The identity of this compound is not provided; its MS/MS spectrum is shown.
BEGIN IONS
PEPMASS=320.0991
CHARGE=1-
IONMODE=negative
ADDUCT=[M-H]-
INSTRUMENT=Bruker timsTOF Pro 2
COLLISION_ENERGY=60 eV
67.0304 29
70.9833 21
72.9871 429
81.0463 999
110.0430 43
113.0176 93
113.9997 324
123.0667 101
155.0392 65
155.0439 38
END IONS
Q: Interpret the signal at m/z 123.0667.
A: C5H7N4-
Q: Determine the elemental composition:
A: C14H16FN5OS
Q: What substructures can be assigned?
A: amide, aniline nitrogen, thioether, benzene ring, aryl fluoride
Q: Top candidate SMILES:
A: Nc1nnc(SCCC(=O)Nc2cccc(F)c2)n1C1CC1
